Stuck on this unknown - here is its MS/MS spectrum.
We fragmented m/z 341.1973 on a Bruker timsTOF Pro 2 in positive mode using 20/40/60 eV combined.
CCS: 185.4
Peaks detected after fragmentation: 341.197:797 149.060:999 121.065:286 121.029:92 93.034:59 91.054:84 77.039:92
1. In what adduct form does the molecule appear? [M+H]+
2. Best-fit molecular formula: C19H24N4O2
3. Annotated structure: CCOc1cccc(C(=O)N2CCC(c3n[nH]c(C4CC4)n3)CC2)c1
